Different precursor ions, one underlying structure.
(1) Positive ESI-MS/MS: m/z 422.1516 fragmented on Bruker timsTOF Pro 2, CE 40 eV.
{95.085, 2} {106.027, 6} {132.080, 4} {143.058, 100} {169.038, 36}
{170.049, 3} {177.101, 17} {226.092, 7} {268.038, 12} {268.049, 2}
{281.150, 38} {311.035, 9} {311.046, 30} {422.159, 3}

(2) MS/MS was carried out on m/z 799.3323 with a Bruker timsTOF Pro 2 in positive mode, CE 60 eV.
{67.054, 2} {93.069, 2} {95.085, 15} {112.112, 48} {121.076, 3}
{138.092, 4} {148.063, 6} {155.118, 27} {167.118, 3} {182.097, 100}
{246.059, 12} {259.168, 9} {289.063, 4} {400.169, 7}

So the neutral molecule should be 399.1624 from 422.1516 as [M+Na]+, 399.1625 from 799.3323 as [2M+H]+.
Q: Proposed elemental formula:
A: C21H25N3O3S
Q: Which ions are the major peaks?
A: from the [2M+H]+ precursor, 400.169 C21H26N3O3S+; 246.059 C13H12NO2S+; 155.118 C8H15N2O+; 112.112 C7H14N+; 95.085 C7H11+
Q: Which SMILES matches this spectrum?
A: O=C(NCc1ccccc1NS(=O)(=O)c1ccccc1)N1CC(CC2CC2)C1
